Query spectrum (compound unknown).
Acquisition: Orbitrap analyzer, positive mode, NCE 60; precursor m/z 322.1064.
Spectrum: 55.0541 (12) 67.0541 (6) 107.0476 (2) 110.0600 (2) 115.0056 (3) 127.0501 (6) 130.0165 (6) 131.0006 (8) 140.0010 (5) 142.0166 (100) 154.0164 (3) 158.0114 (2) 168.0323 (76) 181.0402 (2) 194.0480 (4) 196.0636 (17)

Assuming [M+H]+, subtracting the adduct gives 322.1064 - 1.0073 = 321.0991 Da for the neutral.
Mass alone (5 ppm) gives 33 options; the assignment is C14H16ClN5O2, error -0.4 ppm, RDBE 9.
Peak-by-peak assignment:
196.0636 C9H11ClN3+, loss of C5H6N2O2
168.0323 C7H7ClN3+, loss of C7H10N2O2
142.0166 C5H5ClN3+, loss of C9H12N2O2
130.0165 C4H5ClN3+, loss of C10H12N2O2
127.0501 C5H7N2O2+, loss of C9H10ClN3
67.0541 C5H7+, loss of C9H10ClN5O2
55.0541 C4H7+, loss of C10H10ClN5O2
Fragment-to-structure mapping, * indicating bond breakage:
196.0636 *C1CCN(c2ncc(Cl)cn2)CC1
130.0165 *N(*)c1ncc(Cl)cn1
127.0501 *Oc1ncc(OC)cn1
What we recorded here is 5-chloro-2-{4-[(5-methoxypyrimidin-2-yl)oxy]piperidin-1-yl}pyrimidine, with formula C14H16ClN5O2 and SMILES c1nc(OC2CCN(c3ncc(Cl)cn3)CC2)ncc1OC.
